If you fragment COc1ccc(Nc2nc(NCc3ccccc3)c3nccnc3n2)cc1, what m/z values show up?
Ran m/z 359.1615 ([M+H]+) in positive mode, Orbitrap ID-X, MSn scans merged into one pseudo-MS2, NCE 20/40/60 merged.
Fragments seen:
strong (>30%): 65.0384 [C5H5+] 91.0540 [C7H7+] 359.1609 [C20H19N6O+]
medium (5-30%): 146.0460 [C6H4N5+] 224.0804 225.0882 [C11H9N6+] 252.0751 [C12H8N6O+] 253.0828 [C12H9N6O+] 267.0985 [C13H11N6O+]
weak (<5%): 41.0386 51.0229 63.0228 [C5H3+]
